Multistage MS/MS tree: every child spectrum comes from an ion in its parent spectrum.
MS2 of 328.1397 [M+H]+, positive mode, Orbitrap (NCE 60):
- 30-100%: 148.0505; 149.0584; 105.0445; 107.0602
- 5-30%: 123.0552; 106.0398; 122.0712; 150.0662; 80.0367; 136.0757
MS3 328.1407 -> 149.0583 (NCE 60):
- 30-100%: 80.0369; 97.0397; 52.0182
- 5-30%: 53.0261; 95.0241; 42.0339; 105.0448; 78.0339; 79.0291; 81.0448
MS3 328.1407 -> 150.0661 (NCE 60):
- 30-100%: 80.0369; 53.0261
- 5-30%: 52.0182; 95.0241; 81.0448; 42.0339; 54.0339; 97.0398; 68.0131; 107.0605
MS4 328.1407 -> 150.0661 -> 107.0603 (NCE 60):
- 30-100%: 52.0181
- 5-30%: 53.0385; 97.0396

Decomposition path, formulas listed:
C16H18N5O3+ -(C9H11N2O2)-> C7H7N3O+
C16H18N5O3+ -(C9H10N2O2)-> C7H8N3O+ -(CHNO)-> C6H7N2+
Formula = C16H17N5O3
Smiles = CC1(c2cnccn2)NC(=O)N(Cc2noc3c2CCCC3)C1=O
